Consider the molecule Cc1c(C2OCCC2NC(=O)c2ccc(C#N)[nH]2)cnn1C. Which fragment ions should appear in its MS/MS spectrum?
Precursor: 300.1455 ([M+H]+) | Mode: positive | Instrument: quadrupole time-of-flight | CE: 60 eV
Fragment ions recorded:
mz,intensity
86.061,30
91.029,72
95.061,22
97.077,95
109.077,100
119.024,86
123.092,15
137.096,15
